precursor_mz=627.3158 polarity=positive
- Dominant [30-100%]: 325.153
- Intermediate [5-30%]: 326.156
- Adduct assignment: [2M+Na]+
- Neutral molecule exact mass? 302.1630
- Identify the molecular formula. C17H22N2O3
- Formula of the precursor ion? C34H44N4NaO6+
- MS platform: Bruker timsTOF Pro 2
- Collision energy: 60 eV
- Collision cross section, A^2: 252.5
